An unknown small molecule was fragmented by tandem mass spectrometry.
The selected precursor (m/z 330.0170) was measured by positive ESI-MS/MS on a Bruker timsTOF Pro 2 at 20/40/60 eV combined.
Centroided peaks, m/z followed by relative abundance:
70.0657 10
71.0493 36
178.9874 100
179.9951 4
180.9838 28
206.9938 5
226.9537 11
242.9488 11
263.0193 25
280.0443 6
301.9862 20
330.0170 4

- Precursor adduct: [M+H]+
- Mass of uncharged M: 329.0100
- Precursor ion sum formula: C11H12ClF3NO3S+
- Precursor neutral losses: C2H4 (ethylene) to 301.9862
- Composition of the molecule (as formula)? C11H11ClF3NO3S
- What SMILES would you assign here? O=S(=O)(NC1CCOC1)c1ccc(Cl)c(C(F)(F)F)c1
